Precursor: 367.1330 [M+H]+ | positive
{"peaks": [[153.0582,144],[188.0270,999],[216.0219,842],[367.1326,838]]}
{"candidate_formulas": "C20H19ClN4O (+2.7 ppm), C19H19N4O2P (+3.2 ppm), C17H25ClF2O2S (+6.9 ppm), C17H19FN2O6 (+8.2 ppm); 110 CHNOPSFCl formulas within 10 ppm", "formula": "C20H19ClN4O", "groups": "amide; benzene ring; pyridine; piperidine; pyrazole; aryl chloride", "smiles": "O=C(c1cc(-c2ccccn2)ccc1Cl)N1CCC(c2ccn[nH]2)CC1", "name": "2-{4-chloro-3-[4-(1H-pyrazol-5-yl)piperidine-1-carbonyl]phenyl}pyridine", "instrument": "Bruker timsTOF Pro 2", "collision_energy": "stepped 20/40/60 eV", "ccs": "177.6"}
